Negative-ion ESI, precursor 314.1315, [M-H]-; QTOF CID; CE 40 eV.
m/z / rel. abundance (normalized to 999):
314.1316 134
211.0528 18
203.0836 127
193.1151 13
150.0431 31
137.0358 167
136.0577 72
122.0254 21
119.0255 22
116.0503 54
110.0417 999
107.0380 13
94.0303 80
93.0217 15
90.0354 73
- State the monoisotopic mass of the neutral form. 315.1383
- Elemental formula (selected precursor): C17H17FN3O2-
- Write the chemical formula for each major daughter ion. 203.0836 C11H11N2O2-, 137.0358 C6H5N2O2-, 110.0417 C6H5FN-, 94.0303 C5H4NO-, 90.0354 C6H4N-
- Annotation, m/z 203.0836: C11H11N2O2-
- Which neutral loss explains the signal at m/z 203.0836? C6H6FN
- Formula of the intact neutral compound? C17H18FN3O2
- From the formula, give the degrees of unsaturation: 10
- Groups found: amide, phenol, aniline nitrogen, benzene ring, pyridine, piperidine, aryl fluoride
- Putative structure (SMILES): O=C(c1cccnc1O)N1CCC(Nc2ccccc2F)CC1
